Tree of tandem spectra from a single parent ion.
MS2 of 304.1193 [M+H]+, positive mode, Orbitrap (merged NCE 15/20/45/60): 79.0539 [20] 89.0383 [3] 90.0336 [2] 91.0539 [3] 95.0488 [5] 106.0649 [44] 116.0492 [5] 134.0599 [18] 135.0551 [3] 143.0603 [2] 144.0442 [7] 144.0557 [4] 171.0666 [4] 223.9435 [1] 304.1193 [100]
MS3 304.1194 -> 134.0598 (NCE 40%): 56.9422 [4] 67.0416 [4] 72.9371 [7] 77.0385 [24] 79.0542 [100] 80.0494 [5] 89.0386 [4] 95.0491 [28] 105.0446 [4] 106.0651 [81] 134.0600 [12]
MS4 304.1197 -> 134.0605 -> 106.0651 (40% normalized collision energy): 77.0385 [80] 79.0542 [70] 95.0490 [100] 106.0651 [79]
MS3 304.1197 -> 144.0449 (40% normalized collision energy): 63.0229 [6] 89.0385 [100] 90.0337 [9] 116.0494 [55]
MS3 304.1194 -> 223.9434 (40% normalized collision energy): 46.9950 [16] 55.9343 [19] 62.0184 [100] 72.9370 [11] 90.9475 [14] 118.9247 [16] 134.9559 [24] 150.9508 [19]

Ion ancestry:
C17H14N5O+ -(C8H8N4)-> C9H6NO+
Formula	C17H13N5O
Smiles	Cc1ccc2ncnc(Oc3ccc(-n4cncn4)cc3)c2c1
